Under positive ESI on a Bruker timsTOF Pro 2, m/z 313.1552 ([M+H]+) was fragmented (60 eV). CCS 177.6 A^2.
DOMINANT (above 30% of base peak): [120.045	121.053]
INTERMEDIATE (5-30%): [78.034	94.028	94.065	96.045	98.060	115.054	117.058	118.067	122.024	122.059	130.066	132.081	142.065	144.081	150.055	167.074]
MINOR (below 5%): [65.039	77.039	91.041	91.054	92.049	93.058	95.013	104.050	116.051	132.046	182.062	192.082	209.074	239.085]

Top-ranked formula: C18H20N2O3
Structure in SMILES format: COCCn1cc(C(=O)N2c3ccccc3CC2C)ccc1=O
